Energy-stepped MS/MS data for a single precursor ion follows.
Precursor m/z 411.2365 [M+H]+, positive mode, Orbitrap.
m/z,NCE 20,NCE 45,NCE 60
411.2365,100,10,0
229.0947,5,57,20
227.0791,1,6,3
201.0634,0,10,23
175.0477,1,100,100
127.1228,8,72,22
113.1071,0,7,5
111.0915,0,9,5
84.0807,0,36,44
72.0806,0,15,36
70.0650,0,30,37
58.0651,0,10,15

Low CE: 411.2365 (C21H30F3N4O+) most intense. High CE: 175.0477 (C7H6F3N2+) most intense.
fragments	229.0947 C11H12F3N2+, 201.0634 C9H8F3N2+, 175.0477 C7H6F3N2+, 127.1228 C7H15N2+, 84.0807 C5H10N+, 72.0806 C4H10N+, 70.0650 C4H8N+, 58.0651 C3H8N+
formula	C21H29F3N4O
smiles	N1(CC)CCN(CC#CCOC2CCN(c3cc(C(F)(F)F)ccn3)CC2)CC1
